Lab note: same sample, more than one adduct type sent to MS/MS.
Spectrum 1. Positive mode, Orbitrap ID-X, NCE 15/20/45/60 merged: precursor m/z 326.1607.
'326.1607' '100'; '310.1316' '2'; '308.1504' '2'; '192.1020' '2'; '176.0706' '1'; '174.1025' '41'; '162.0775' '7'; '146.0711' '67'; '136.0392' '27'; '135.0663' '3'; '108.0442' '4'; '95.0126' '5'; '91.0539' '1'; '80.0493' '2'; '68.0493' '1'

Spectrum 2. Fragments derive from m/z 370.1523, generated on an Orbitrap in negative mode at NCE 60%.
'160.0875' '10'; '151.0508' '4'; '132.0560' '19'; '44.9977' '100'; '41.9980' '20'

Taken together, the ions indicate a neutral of 325.1534 from 326.1607 as [M+H]+, 325.1541 from 370.1523 as [M+HCOO]-.
Deduce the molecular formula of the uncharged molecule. C17H19N5O2
Label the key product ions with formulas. from the [M+H]+ precursor, 174.1025 C10H12N3+, 146.0711 C8H8N3+, 136.0392 C7H6NO2+, 108.0442 C6H6NO+
Molecular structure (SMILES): CCn1c(CCNC(=O)c2ccc(OC)nc2)nc2cccnc21
